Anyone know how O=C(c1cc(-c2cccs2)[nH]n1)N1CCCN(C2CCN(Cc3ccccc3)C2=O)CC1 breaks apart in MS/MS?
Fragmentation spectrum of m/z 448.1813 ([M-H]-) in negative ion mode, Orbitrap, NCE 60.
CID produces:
data = {41.9980: 5, 65.0139: 18, 66.0343: 100, 107.9908: 22, 149.0173: 83, 175.0330: 10, 192.0235: 3, 206.0388: 7, 218.0389: 10, 220.0546: 2, 234.0703: 2, 275.0970: 8, 301.1128: 11, 448.1825: 6}
